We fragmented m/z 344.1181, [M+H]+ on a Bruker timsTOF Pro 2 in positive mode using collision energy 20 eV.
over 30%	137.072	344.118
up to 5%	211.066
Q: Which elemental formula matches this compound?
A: C16H17N5O2S
Q: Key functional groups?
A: amide; methoxy; benzene ring; pyrazole
Q: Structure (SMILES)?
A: COc1ccc(-c2nsc(NC(=O)c3c(C)nn(C)c3C)n2)cc1
